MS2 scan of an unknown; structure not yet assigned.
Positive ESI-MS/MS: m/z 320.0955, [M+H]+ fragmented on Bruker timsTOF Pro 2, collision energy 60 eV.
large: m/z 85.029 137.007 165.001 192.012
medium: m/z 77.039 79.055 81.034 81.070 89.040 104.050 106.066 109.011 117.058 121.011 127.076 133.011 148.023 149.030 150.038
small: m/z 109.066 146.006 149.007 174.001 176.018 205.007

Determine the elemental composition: C16H17NO4S
Which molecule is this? 5-[3-(oxolan-2-yl)propanamido]-1-benzothiophene-2-carboxylic acid
Write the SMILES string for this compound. O=C(CCC1CCCO1)Nc1ccc2sc(C(=O)O)cc2c1
